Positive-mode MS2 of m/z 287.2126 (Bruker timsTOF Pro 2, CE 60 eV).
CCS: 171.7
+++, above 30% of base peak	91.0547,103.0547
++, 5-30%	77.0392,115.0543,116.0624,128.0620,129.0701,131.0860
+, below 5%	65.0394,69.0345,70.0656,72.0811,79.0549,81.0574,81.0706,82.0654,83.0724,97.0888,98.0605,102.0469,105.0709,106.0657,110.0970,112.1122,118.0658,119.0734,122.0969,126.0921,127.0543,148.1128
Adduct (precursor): [M+H]+
Q: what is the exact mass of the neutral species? 286.2045
Proposed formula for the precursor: C18H27N2O+
Base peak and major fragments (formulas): 116.0624 C9H8+; 115.0543 C9H7+; 103.0547 C8H7+; 91.0547 C7H7+; 77.0392 C6H5+
What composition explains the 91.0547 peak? C7H7+
Proposed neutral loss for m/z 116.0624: C9H19N2O
Which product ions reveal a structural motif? 77.0392 = phenyl
What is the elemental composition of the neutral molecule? C18H26N2O
Total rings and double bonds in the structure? 7
Functional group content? amide; tertiary amine; benzene ring; pyrrolidine
Can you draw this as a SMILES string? CCC1C(C(=O)NCC2(c3ccccc3)CC2)CCN1C
Compound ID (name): rac-(2R,3S)-2-ethyl-1-methyl-N-[(1-phenylcyclopropyl)methyl]pyrrolidine-3-carboxamide
